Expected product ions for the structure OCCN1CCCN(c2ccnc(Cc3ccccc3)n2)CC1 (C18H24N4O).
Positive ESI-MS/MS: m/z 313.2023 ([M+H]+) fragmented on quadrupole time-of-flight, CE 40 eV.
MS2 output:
212.119 100
171.092 81
313.203 64
226.134 54
198.104 51
102.092 40
100.076 27
95.086 17
285.172 16
294.156 16
186.103 14
143.118 14
Ion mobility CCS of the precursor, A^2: 177.3
